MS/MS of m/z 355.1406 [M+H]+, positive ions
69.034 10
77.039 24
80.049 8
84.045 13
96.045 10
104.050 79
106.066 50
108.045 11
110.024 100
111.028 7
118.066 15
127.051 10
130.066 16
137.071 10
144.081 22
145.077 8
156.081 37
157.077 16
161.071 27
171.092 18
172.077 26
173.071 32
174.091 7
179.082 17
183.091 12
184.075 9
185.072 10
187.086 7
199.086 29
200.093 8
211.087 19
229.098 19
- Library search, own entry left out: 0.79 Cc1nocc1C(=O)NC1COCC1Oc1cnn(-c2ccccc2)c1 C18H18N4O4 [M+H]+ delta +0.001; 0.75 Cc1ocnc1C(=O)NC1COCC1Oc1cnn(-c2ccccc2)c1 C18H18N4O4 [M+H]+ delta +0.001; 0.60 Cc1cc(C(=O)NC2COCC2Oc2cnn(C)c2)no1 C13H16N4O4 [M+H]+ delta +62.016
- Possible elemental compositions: C17H26Cl2F2O (+1.3 ppm), C18H18N4O4 (+1.5 ppm), C13H19ClN8O2 (+3.9 ppm); 77 CHNOPSFCl formulas within 10 ppm
- Predicted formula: C18H18N4O4
- Precursor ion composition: C18H19N4O4+
- Fragment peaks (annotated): 199.086 C12H11N2O+; 173.071 C10H9N2O+; 172.077 C11H10NO+; 161.071 C9H9N2O+; 110.024 C5H4NO2+
- Output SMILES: Cc1conc1C(=O)NC1COCC1Oc1cnn(-c2ccccc2)c1
- Assigned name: 4-methyl-N-[(3S,4S)-4-[(1-phenyl-1H-pyrazol-4-yl)oxy]oxolan-3-yl]-1,2-oxazole-3-carboxamide
- Which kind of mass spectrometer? Bruker timsTOF Pro 2
- Energy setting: 40 eV
- CCS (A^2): 179.8
